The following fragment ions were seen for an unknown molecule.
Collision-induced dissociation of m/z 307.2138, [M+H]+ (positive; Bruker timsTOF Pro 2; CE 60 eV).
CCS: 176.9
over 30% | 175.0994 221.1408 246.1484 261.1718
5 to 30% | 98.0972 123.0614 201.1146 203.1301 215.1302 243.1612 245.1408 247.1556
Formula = C16H26N4O2
Groups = alcohol; aniline nitrogen; piperidine; pyrimidine
Smiles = CC1CCN(c2cc(N3CCC(C)C(O)C3)ncn2)CC1O
